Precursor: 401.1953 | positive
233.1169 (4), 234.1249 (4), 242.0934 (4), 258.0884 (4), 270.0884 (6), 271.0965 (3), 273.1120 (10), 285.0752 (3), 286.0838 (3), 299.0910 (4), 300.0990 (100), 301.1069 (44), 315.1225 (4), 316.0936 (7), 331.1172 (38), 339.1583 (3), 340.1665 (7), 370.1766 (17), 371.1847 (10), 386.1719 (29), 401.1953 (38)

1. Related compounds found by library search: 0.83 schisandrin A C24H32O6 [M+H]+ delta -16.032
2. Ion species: [M+H]+
3. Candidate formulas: C23H28O6 (-1.4 ppm), C18H37ClO3S2 (+1.9 ppm), C17H37O4PS2 (+2.3 ppm); 49 CHNOPSFCl formulas within 5 ppm
4. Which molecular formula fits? C23H28O6
5. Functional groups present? methoxy; benzene ring
6. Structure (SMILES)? COc1cc2c(c(OC)c1OC)-c1c(cc3c(c1OC)OCO3)CC(C)C(C)C2
7. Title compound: Schisandrin B
8. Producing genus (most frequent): Schisandra
9. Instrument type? Orbitrap ID-X
10. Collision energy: NCE 30%
